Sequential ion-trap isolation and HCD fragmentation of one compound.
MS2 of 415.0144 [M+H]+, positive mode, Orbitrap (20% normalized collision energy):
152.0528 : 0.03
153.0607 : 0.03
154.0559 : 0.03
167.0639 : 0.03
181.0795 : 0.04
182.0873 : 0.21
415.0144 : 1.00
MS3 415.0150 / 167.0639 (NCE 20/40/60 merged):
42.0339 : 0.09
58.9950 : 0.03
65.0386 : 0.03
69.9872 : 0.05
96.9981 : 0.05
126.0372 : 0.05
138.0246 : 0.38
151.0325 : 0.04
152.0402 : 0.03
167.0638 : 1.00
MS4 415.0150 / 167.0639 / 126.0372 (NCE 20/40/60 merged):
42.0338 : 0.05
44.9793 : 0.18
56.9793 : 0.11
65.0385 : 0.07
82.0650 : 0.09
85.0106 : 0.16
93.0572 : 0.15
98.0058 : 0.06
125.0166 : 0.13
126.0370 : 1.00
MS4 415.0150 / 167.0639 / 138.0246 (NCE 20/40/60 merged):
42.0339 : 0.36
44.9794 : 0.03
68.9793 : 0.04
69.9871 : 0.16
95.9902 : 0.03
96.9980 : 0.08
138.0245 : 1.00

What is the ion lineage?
C16H20BrN2O2S2+, minus C8H9BrO2S gives C8H11N2S+, minus C2H3N gives C6H8NS+
C16H20BrN2O2S2+, minus C8H9BrO2S gives C8H11N2S+, minus C2H5 gives C6H6N2S+
- Chemical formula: C16H19BrN2O2S2
- Candidate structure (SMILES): Cc1ccc(Br)c(S(=O)(=O)N(C)C2CCCc3nc(C)sc32)c1
